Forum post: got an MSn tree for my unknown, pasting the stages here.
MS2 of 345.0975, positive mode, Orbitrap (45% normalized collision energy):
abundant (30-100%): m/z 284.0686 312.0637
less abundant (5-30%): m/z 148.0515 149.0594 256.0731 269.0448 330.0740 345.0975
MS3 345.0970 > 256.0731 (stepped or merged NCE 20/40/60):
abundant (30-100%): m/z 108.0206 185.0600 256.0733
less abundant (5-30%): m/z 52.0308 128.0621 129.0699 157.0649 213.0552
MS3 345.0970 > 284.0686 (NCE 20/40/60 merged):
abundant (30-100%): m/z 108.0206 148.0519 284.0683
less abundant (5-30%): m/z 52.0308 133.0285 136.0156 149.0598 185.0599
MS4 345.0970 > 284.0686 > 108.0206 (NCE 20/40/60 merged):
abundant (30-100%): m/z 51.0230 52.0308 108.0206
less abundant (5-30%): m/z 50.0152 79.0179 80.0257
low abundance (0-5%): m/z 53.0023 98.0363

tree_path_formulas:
C18H17O7+ -(C3H5O3)-> C15H12O4+
C18H17O7+ -(C2H5O2)-> C16H12O5+ -(C10H8O3)-> C6H4O2+
1. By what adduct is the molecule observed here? [M+H]+
2. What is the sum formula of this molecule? C18H16O7
3. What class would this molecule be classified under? O-methylated flavonoids
4. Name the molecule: Eupatorin
5. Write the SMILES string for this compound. COc1ccc(-c2cc(=O)c3c(O)c(OC)c(OC)cc3o2)cc1O
